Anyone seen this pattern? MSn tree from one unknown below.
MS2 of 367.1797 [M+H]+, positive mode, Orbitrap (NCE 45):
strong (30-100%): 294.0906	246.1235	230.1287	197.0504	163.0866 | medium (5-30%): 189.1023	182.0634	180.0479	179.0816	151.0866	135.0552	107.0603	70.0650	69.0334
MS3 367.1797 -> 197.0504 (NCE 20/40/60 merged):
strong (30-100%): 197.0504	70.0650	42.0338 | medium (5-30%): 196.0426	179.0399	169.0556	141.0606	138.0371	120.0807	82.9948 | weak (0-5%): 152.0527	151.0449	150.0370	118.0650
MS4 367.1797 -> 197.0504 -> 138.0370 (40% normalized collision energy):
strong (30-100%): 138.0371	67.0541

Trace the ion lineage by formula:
C17H27N4O3S+ -(C8H16N3O)-> C9H11NO2S+ -(C2H3O2)-> C7H8NS+
FORMULA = C17H26N4O3S
SMILES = CCn1c(C)c(-c2nc(C3CC3)no2)c(S(=O)(=O)NCC(C)C)c1C
NAME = 4-(3-CYCLOPROPYL-1,2,4-OXADIAZOL-5-YL)-1-ETHYL-2,5-DIMETHYL-N-(2-METHYLPROPYL)-1H-PYRROLE-3-SULFONAMIDE
